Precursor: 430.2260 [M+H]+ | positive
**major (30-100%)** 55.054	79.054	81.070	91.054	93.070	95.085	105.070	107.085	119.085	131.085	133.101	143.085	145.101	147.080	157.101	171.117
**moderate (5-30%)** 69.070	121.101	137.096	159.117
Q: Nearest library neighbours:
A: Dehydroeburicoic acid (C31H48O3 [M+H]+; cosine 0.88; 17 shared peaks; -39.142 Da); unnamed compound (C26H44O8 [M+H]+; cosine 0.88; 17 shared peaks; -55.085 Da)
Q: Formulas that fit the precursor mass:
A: C21H35NO6S (+0.5 ppm), C20H30F3N5S (+3.1 ppm), C18H32F4N3O2P (+4.4 ppm), C16H37Cl2N7S (-4.9 ppm); 44 CHNOPSFCl formulas within 5 ppm
Q: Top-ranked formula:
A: C21H35NO6S
Q: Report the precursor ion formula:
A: C21H36NO6S+
Q: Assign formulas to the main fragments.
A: 69.070 C5H9+
Q: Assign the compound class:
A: Phenylpropanoids and polyketides / Macrolides and analogues
Q: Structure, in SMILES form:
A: COC1C=CC(C)(O)C(SCC(N)C(=O)O)CC(=O)OC(C)C(C)CCC=C1C
Q: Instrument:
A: Orbitrap ID-X
Q: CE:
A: NCE 60
